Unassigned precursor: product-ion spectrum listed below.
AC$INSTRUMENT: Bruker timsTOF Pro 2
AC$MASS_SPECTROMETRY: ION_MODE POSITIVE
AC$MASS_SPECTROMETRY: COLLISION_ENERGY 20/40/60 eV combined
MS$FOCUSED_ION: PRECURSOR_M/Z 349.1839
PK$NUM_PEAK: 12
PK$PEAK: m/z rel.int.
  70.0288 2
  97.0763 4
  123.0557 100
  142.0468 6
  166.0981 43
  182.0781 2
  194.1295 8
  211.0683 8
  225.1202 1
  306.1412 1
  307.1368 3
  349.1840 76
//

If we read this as [M+H]+, the neutral should be 349.1839 - 1.0073 = 348.1766 Da.
Taking C18H22F2N4O from the 46 candidates at 10 ppm (+1.3 ppm error, RDBE 9).
Formulas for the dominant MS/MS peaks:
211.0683 C10H9F2N2O+, loss of C8H14N2
194.1295 C10H16N3O+, loss of C8H7F2N
166.0981 C8H12N3O+, loss of C10H11F2N
142.0468 C7H6F2N+, loss of C11H17N3O
123.0557 C6H7N2O+, loss of C12H16F2N2
Fragment-to-structure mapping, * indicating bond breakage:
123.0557 *C(=O)c1cc(C)nn1C
Structure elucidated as Cc1cc(C(=O)N2CCN(c3ccc(F)cc3F)CCC2C)n(C)n1; its formula is C18H22F2N4O.
